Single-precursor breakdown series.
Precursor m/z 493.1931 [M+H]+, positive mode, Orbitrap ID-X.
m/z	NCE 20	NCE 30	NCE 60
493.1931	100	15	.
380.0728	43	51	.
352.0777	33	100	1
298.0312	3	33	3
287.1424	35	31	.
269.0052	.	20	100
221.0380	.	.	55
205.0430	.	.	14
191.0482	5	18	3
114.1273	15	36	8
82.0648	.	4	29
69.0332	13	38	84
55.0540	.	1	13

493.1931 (C23H33N4O4S2+) is most intense at low collision energy but is overtaken by 269.0052 (C10H9N2O3S2+) at high collision energy.
formula: C23H32N4O4S2
smiles: CC1CCC(NC(=O)C2CCN(S(=O)(=O)c3cc(-c4noc(C5CC5)n4)sc3C)CC2)CC1
